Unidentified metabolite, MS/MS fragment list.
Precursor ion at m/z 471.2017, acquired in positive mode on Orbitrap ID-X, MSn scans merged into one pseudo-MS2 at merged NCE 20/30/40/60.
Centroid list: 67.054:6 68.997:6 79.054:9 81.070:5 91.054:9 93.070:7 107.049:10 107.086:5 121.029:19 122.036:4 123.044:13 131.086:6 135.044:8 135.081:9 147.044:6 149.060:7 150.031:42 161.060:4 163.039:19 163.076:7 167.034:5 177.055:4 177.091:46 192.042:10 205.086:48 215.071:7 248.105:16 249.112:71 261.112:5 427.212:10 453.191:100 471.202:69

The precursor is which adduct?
[M+H]+
Top-ranked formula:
C26H30O8
Give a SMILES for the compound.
CCCCCc1cc2cc(O)cc(Oc3c(O)cc(O)c(C(=O)O)c3CCCCC)c2c(=O)o1
